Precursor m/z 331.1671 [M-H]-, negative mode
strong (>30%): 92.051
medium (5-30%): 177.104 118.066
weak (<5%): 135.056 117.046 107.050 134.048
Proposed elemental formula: C18H24N2O4
Which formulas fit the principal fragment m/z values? 177.104 C10H13N2O-, 118.066 C8H8N-, 92.051 C6H6N-
Output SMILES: CC(C)NC(=O)c1ccc(NC(=O)CC2(C(=O)O)CCCC2)cc1
Which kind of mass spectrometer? Bruker timsTOF Pro 2
CE: 60 eV
Collision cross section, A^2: 191.6
